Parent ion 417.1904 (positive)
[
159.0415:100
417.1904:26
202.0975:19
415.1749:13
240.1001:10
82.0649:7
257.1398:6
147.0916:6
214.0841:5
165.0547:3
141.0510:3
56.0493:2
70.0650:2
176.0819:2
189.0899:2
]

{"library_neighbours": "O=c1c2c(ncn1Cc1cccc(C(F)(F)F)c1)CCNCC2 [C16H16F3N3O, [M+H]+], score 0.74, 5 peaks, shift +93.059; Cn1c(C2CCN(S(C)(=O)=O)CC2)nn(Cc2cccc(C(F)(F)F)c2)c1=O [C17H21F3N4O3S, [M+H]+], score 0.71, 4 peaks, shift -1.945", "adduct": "[M+H]+", "formula": "C22H23F3N4O", "smiles": "Cn1nc(C2CCN(Cc3cccc(C(F)(F)F)c3)CC2)n(-c2ccccc2)c1=O", "instrument": "Orbitrap ID-X", "collision_energy": "NCE 45%"}
